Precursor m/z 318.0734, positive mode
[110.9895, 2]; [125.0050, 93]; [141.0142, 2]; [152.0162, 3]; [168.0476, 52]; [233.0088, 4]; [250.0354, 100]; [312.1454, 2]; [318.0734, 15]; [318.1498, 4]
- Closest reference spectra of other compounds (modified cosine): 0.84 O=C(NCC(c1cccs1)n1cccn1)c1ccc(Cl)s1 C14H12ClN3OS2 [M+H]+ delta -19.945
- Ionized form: [M+H]+
- Neutral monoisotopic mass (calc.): 317.0657
- Neutral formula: C15H15N3OS2
- Assign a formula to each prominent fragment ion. 250.0354 C12H12NOS2+; 233.0088 C12H9OS2+; 168.0476 C8H10NOS+; 125.0050 C6H5OS+
- Identify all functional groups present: amide; thiophene; pyrazole
- Propose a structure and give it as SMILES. Cc1csc(C(=O)NCC(c2ccsc2)n2cccn2)c1
- Which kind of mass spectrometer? Orbitrap ID-X
- CE: 20% (normalized)
